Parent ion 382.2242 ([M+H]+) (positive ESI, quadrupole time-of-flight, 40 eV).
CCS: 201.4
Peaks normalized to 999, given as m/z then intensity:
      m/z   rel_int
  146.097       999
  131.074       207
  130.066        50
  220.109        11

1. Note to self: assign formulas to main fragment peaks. 146.097 C10H12N+; 131.074 C9H9N+; 130.066 C9H8N+
2. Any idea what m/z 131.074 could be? C9H9N+
3. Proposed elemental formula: C21H27N5O2
4. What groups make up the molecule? amide, secondary amine, aniline nitrogen, benzene ring, piperidine, pyrazole
5. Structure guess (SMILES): CC1(C)Nc2ccccc2C1NC(=O)c1cc2n(n1)CC1(CCNCC1)OC2
